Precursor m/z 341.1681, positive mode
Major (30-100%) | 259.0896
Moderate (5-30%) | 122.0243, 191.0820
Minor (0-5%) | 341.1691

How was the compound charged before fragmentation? [M+H]+. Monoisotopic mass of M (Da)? 340.1598. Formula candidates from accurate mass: C17H22F2N2O3 (+2.9 ppm), C10H25FN8S2 (-5.7 ppm), C20H21FN2O2 (+6.2 ppm), C13H29N2O4PS (+6.6 ppm); 45 CHNOPSFCl formulas within 10 ppm. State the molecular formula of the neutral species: C17H22F2N2O3. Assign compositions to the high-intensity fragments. 259.0896 C11H13F2N2O3+, 191.0820 C10H11N2O2+. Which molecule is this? 2-(cyclohexyloxy)-4-[(3S)-3-(difluoromethoxy)pyrrolidine-1-carbonyl]pyridine. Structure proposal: O=C(c1ccnc(OC2CCCCC2)c1)N1CCC(OC(F)F)C1. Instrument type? Bruker timsTOF Pro 2. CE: 20 eV. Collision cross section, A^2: 184.1.
